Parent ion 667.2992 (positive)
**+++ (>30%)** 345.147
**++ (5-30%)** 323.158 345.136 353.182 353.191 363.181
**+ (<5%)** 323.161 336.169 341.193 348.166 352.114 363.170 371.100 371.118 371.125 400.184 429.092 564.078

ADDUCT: [2M+Na]+
FORMULA: C17H18N6O
INSTRUMENT: Bruker timsTOF Pro 2
COLLISION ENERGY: 20 eV
CCS: 251.3
